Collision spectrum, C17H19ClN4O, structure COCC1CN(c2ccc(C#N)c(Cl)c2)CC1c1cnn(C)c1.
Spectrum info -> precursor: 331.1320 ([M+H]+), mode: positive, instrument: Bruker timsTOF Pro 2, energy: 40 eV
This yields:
low, ≤ 5 %: 108.0813,109.0768,120.0689,130.0528,147.0927,177.0225,181.0768,182.0844,258.0693,331.1327
mid, 5–30 %: 94.0656,95.0613,121.0769,133.0767,135.0927,163.0067,167.1187,217.0539
high, > 30 %: 165.0224
